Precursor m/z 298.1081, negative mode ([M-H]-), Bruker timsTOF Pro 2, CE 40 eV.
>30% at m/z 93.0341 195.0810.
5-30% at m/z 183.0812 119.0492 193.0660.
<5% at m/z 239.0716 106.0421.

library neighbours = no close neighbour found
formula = C17H17NO4
groups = carboxylic acid; amide; benzene ring
smiles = CC(=O)NC(Cc1cccc(Oc2ccccc2)c1)C(=O)O
